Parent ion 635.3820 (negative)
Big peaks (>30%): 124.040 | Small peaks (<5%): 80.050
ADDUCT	[2M-H]-
FORMULA	C18H26N2O3
PRECURSOR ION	C36H51N4O6-
SMILES	Cc1cc(O)cc(=O)n1CCC(=O)N1CC(C)(C)C2CCCC21
INSTRUMENT	Bruker timsTOF Pro 2
COLLISION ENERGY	60 eV
CCS	257.8
